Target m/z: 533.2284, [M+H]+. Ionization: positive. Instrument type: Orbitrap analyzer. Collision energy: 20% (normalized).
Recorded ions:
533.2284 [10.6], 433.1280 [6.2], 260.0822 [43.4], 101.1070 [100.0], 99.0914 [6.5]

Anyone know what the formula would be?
C29H27F3N6O
Calculated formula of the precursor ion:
C29H28F3N6O+
Rings/DBs:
18
SMILES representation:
Cc1ccc(C(=O)Nc2ccc(CN3CCN(C)CC3)c(C(F)(F)F)c2)cc1C#Cc1cnc2[nH]ncc2c1
